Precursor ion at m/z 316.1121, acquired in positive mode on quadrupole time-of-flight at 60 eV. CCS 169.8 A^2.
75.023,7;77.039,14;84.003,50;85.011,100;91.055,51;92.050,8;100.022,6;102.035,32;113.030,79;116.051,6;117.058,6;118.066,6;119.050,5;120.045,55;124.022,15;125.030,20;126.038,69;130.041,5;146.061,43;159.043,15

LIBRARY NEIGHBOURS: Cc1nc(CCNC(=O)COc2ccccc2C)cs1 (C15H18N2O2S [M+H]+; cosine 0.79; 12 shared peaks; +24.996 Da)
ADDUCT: [M+H]+
NEUTRAL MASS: 315.1041
FORMULA: C16H17N3O2S
DIAGNOSTIC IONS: 77.039 = phenyl
SMILES: Cc1nc(CCNC(=O)C(C)Oc2ccccc2C#N)cs1
